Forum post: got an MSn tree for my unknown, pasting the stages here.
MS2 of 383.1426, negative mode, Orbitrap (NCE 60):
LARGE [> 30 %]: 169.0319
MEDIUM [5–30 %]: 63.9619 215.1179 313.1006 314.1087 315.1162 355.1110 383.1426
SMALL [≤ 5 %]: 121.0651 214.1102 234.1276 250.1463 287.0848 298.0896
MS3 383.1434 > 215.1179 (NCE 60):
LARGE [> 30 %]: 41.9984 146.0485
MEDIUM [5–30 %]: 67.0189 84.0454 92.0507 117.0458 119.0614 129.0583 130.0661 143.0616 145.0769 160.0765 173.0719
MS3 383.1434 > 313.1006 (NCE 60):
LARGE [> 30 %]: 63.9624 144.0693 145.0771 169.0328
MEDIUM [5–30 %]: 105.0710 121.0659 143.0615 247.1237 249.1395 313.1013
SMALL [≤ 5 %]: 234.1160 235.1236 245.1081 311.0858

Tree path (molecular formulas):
C21H23N2O3S- -(C8H8O2S)-> C13H15N2O-
C21H23N2O3S- -(C4H6O)-> C17H17N2O2S-
{"adduct": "[M-H]-", "formula": "C21H24N2O3S", "smiles": "O=C(C1CC1)N1CCCc2cc(NS(=O)(=O)c3ccc(C)c(C)c3)ccc21"}
